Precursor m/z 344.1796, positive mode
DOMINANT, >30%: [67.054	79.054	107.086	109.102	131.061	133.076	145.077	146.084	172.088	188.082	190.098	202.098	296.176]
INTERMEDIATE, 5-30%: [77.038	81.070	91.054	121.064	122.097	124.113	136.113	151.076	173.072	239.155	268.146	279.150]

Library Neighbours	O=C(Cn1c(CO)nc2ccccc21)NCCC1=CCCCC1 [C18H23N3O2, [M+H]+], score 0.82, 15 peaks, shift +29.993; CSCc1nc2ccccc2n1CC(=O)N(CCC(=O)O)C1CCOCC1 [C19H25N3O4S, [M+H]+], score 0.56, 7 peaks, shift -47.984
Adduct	[M+H]+
Neutral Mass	343.1718
Candidate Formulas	C11H27ClFN7S (+0.6 ppm), C19H25N3OS (+1.4 ppm), C15H31ClFNO2S (-7.2 ppm), C13H30ClN3O3S (+7.8 ppm), C9H20F3N9O2 (+9.1 ppm); 43 CHNOPSFCl formulas within 10 ppm
Formula	C19H25N3OS
Groups	amide, thioether, benzene ring, imidazole
Smiles	c1(CSC)nc2ccccc2n1CC(=O)NCCC1=CCCCC1
Instrument	Bruker timsTOF Pro 2
Collision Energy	40 eV
Ccs	187.3
